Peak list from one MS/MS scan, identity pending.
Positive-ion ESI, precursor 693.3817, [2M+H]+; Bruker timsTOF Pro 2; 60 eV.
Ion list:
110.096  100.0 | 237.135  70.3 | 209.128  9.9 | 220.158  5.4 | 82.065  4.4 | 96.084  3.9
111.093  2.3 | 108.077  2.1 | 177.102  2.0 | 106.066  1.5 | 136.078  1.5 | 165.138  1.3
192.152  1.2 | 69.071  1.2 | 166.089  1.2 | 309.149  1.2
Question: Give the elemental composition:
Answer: C15H22N8O2
Question: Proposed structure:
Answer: COC(=O)c1cn(C2CCCN(C(C)c3nnnn3C3CC3)C2)nn1
